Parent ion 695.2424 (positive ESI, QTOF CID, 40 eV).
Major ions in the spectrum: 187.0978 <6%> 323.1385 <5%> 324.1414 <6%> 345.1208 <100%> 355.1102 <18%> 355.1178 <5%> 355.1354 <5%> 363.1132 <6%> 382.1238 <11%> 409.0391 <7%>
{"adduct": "[2M+Na]+", "formula": "C15H20N4O3S", "groups": "aniline nitrogen, sulfonamide, benzene ring", "name": "N-cyclopropyl-3-{[(5-ethyl-1,2,4-oxadiazol-3-yl)methyl]amino}-2-methylbenzene-1-sulfonamide", "smiles": "CCc1nc(CNc2cccc(S(=O)(=O)NC3CC3)c2C)no1"}
